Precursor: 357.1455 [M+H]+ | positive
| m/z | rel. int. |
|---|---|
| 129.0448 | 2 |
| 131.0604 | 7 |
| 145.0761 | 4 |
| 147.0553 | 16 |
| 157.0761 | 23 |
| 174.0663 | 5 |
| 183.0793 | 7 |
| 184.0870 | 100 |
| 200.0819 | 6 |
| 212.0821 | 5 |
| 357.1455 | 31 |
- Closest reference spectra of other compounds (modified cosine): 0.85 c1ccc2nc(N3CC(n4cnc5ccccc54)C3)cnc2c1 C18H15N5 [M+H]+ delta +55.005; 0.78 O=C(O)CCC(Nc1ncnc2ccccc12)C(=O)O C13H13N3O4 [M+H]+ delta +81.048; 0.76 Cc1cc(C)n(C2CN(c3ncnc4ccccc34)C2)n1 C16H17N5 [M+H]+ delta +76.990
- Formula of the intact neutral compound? C20H16N6O
- In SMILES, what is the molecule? O=c1ccc(-c2ccncc2)nn1C1CN(c2cnc3ccccc3n2)C1
- Instrument: Orbitrap ID-X
- Energy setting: NCE 20/30/60 merged
